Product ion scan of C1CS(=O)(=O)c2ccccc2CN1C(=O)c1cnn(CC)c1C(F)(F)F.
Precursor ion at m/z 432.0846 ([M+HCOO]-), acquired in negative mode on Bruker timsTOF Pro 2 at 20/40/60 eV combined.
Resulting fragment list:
{"masses": [141.003, 163.049, 169.059, 189.065, 322.118, 386.078, 387.087, 432.082],
 "heights": [0.056, 0.325, 0.044, 0.074, 0.176, 1.000, 0.022, 0.034],
 "annotation": ["", "C6H6F3N2-", "", "", "C16H15F3N3O-", "C16H15F3N3O3S-", "", ""]}
Collision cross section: 186.9
